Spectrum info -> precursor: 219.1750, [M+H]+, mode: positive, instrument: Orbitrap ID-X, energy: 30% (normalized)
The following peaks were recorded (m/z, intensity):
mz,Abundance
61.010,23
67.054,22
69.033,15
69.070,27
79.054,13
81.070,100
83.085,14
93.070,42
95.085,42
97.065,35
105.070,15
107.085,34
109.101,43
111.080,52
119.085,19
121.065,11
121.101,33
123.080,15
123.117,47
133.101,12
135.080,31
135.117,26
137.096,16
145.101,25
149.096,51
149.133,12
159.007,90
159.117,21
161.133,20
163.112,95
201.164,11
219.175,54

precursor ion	C15H23O+
fragments	163.112 C11H15O+; 149.096 C10H13O+; 123.117 C9H15+; 111.080 C7H11O+; 81.070 C6H9+
formula	C15H22O
smiles	C=C(C)C1CCC2=CC(=O)CC(C)C2(C)C1
name	Nootkatone
